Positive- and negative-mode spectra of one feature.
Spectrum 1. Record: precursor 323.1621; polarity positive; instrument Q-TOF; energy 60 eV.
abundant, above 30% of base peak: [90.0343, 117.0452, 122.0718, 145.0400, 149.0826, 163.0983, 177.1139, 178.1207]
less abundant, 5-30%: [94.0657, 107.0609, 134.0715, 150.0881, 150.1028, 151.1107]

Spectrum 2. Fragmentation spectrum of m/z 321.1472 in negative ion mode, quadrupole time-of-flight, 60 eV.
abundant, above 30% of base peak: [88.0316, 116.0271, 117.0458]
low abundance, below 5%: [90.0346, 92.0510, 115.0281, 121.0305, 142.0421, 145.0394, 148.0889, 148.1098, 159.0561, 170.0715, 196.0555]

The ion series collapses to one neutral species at 322.1548 from 323.1621 as [M+H]+; 322.1545 from 321.1472 as [M-H]-.
1. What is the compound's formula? C17H18N6O
2. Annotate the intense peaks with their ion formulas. from the [M+H]+ precursor, 177.1139 C9H13N4+; 149.0826 C7H9N4+; 145.0400 C8H5N2O+; 122.0718 C6H8N3+; 90.0343 C6H4N+
3. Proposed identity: N-ethyl-6-(1H-indazole-3-carbonyl)-5H,6H,7H,8H-pyrido[4,3-c]pyridazin-3-amine
4. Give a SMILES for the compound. CCNc1cc2c(nn1)CCN(C(=O)c1n[nH]c3ccccc13)C2
